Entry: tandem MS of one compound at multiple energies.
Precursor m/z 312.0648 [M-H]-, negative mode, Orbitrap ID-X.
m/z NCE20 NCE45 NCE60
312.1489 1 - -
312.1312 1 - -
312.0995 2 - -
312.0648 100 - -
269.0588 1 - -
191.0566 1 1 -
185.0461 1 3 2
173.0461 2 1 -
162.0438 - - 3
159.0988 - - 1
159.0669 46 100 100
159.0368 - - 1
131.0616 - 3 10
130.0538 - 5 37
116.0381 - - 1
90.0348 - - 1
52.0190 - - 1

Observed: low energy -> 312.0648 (C15H11ClN5O-) base peak; high energy -> 159.0669 (C8H7N4-) base peak.
Fragments	159.0669 C8H7N4-
Formula	C15H12ClN5O
Smiles	O=C(Cc1nc(-c2ccccn2)n[nH]1)Nc1ccc(Cl)cc1
